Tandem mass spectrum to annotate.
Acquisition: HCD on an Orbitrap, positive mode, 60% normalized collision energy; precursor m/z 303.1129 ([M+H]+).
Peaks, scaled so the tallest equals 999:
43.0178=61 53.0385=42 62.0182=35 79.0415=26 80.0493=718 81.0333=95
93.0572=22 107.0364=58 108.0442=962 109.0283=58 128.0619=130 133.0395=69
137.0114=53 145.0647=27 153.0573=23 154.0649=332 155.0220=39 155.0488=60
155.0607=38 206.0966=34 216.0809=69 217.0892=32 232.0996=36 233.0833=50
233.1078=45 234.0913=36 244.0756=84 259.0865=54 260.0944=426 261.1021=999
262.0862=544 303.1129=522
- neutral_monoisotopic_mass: 302.1055
- Can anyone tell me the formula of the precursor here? C19H15N2O2+
- Which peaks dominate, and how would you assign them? 261.1021 C17H13N2O+, 260.0944 C17H12N2O+, 244.0756 C17H10NO+, 216.0809 C16H10N+, 128.0619 C10H8+
- Fragment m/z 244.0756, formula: C17H10NO+
- Losses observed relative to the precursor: C2H2O (ketene) to 261.1021
- Suggest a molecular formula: C19H14N2O2
- How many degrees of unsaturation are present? 14
- Which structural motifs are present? amide, benzene ring
- Connectivity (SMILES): CC(=O)Nc1ccc2oc(-c3cccc4ccccc34)nc2c1
